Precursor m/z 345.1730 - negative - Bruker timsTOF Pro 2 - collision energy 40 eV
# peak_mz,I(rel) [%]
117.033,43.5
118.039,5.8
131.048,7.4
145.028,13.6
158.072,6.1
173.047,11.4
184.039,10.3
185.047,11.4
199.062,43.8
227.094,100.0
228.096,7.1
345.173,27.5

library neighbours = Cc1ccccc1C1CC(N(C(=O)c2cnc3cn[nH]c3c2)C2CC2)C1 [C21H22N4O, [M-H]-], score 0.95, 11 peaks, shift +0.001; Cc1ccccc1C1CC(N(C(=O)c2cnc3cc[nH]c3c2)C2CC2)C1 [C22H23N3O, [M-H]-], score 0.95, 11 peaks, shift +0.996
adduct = [M-H]-
formula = C21H22N4O
precursor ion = C21H21N4O-
fragments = 227.094 C12H11N4O-; 199.062 C10H7N4O-; 117.033 C8H5O-
smiles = Cc1ccccc1C1CC(N(C(=O)c2cnc3[nH]ncc3c2)C2CC2)C1
